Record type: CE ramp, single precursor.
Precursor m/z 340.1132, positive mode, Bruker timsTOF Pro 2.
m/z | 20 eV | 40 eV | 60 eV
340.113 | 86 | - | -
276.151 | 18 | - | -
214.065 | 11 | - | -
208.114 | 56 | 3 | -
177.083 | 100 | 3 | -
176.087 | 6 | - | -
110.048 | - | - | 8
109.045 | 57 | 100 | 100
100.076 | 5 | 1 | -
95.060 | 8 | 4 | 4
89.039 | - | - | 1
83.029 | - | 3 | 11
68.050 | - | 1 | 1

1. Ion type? [M+H]+
2. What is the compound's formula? C15H18FN3O3S
3. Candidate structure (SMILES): COC1CC(c2ncc[nH]2)N(S(=O)(=O)Cc2ccc(F)cc2)C1
